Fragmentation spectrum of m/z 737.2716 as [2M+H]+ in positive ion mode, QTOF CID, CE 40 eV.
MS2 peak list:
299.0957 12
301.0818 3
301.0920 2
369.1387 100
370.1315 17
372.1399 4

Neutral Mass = 368.1307
Formula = C19H20N4O2S
Smiles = CCCC(=O)Nc1nc2ccc(NC(=O)Cc3cnccc3C)cc2s1
Name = N-{6-[2-(4-methylpyridin-3-yl)acetamido]-1,3-benzothiazol-2-yl}butanamide
